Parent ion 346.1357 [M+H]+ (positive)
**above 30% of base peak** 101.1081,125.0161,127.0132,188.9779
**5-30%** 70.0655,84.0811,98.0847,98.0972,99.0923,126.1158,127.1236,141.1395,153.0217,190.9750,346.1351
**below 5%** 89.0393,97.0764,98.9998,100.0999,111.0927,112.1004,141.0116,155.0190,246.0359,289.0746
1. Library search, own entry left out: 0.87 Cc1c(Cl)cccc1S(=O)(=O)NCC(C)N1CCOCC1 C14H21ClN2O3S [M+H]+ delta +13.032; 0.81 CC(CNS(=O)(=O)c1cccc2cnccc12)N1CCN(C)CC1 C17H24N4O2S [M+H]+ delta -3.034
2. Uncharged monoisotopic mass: 345.1278
3. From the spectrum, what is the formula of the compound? C15H24ClN3O2S
4. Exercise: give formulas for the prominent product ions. 188.9779 C7H6ClO2S+, 141.1395 C8H17N2+, 101.1081 C5H13N2+
5. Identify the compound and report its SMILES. N1(C(C)CNS(=O)(=O)c2ccc(Cl)cc2C)CCN(C)CC1
6. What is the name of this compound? 4-chloro-2-methyl-N-[2-(4-methylpiperazin-1-yl)propyl]benzene-1-sulfonamide
7. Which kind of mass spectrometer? Bruker timsTOF Pro 2
8. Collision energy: 40 eV
9. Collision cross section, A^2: 177.3
